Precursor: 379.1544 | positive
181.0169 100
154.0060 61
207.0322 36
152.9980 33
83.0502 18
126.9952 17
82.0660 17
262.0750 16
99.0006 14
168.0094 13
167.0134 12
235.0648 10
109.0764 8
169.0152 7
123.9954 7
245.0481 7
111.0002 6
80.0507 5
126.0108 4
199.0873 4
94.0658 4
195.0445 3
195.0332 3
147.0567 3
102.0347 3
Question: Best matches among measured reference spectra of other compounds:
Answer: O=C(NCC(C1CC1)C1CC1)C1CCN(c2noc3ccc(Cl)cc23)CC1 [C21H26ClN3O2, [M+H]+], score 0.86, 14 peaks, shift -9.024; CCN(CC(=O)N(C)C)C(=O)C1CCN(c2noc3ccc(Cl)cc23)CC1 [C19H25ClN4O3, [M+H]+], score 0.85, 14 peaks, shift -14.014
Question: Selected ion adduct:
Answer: [M+H]+
Question: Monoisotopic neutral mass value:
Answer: 378.1459
Question: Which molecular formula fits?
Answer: C18H23ClN4O3
Question: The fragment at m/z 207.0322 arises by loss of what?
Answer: C8H16N2O2
Question: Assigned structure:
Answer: CC(C)(CC(N)=O)NC(=O)C1CCN(c2noc3ccc(Cl)cc23)CC1
Question: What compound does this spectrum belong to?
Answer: 3-{[1-(5-chloro-1,2-benzoxazol-3-yl)piperidin-4-yl]formamido}-3-methylbutanamide
Question: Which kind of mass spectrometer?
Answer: Bruker timsTOF Pro 2
Question: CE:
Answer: 60 eV
Question: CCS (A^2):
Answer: 185.7
